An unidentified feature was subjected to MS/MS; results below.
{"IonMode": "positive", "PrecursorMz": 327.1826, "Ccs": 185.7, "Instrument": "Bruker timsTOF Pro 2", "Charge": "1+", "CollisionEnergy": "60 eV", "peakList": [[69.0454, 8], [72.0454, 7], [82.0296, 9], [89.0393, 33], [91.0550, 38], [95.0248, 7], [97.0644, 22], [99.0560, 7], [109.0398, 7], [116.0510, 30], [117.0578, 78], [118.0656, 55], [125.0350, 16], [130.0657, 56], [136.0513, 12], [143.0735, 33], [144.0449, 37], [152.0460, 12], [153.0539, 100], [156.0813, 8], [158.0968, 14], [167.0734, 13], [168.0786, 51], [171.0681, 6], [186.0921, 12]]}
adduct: [M+H]+
formula: C18H22N4O2
smiles: CCCn1c(C(=O)Nc2c(C)nn(C)c2OC)cc2ccccc21
